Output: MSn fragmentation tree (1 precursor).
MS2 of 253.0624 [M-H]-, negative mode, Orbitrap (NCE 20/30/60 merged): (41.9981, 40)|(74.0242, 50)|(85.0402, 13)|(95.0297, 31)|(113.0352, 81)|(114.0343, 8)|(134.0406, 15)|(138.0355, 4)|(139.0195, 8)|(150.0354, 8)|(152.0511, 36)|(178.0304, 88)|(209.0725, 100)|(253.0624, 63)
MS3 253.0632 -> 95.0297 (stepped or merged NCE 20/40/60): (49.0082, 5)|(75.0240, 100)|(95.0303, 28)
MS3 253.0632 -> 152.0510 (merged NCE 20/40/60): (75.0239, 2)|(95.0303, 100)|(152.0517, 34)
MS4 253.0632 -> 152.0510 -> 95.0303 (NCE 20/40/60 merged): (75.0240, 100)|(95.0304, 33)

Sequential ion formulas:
C11H10FN2O4- -(C5H6N2O4)-> C6H4F-
FORMULA	C11H11FN2O4
SMILES	O=C(NCC(=O)NCC(=O)O)c1ccc(F)cc1
